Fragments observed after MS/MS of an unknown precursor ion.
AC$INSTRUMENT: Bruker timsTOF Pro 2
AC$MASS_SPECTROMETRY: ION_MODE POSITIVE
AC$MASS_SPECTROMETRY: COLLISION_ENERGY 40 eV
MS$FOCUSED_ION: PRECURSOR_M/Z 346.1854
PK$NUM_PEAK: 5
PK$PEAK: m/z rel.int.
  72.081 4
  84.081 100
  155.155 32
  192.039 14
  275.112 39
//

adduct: [M+H]+
formula: C15H22F3N5O
smiles: C1CC(CN2CCCC2)N(C(=O)Nc2ccn(CC(F)(F)F)n2)C1
